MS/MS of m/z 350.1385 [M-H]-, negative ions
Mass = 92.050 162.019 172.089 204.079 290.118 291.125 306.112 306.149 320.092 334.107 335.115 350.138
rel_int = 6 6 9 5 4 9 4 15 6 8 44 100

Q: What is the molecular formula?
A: C21H21NO4
Q: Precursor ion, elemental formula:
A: C21H20NO4-
Q: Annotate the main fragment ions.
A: 335.115 C20H17NO4-, 334.107 C20H16NO4-, 306.149 C20H20NO2-, 291.125 C19H17NO2-, 172.089 C12H12O-
Q: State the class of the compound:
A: Benzene and substituted derivatives / Anilides
Q: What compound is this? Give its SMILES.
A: CC1(C)C(=O)C(C)(C)c2cc(C(=O)Nc3ccc(C(=O)O)cc3)ccc21
Q: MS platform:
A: Orbitrap ID-X, MSn scans merged into one pseudo-MS2
Q: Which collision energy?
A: stepped or merged NCE 20/40/45/60
